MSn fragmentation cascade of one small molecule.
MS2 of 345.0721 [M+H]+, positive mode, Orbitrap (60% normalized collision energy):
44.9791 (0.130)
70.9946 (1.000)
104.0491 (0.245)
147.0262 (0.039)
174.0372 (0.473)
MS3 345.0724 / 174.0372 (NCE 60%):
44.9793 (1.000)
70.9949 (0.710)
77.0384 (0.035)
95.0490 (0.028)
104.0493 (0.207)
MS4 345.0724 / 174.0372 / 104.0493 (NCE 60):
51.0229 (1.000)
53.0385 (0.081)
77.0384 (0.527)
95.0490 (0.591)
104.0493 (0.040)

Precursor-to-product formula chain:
C17H17N2O2S2+, minus C7H9NO2S gives C10H8NS+
FORMULA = C17H16N2O2S2
SMILES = Cc1ccc(S(=O)(=O)NCc2csc(-c3ccccc3)n2)cc1
